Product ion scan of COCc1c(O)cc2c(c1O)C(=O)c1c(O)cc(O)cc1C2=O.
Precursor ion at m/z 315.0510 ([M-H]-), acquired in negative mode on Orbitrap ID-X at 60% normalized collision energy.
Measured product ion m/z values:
strong (>30%): 283.023 [C15H7O6-] 211.040 [C13H7O3-] 255.029 [C14H7O5-] 227.034 [C13H7O4-] 239.034 [C14H7O4-] 183.045 254.021 [C14H6O5-]
medium (5-30%): 199.040 [C12H7O3-] 167.050 210.032 [C13H6O3-] 226.026 [C13H6O4-] 185.024 155.050 195.045 213.019 [C12H5O4-] 182.037
